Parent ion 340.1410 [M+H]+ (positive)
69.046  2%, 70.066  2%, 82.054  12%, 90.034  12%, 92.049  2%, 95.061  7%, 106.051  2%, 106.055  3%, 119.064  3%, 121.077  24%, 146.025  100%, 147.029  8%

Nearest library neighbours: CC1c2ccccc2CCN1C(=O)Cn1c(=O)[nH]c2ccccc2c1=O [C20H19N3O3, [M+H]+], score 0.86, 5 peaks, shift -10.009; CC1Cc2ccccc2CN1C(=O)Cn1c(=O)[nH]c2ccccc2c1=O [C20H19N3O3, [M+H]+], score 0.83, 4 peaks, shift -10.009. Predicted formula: C17H17N5O3. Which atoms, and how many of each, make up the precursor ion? C17H18N5O3+. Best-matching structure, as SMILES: O=C(Cn1c(=O)[nH]c2ccccc2c1=O)NC1CCc2nccn2C1. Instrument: Bruker timsTOF Pro 2. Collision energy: 60 eV. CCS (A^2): 179.7.
